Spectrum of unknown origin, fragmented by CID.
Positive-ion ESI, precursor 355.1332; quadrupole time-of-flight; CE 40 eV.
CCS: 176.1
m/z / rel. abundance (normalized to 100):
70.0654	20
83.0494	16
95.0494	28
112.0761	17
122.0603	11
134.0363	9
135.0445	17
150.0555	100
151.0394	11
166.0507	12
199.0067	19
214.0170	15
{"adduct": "[M+H]+", "formula": "C16H22N2O5S", "smiles": "COc1ccc(S(=O)(=O)N(CC2CCOC2)C2CC2)cc1C(N)=O"}
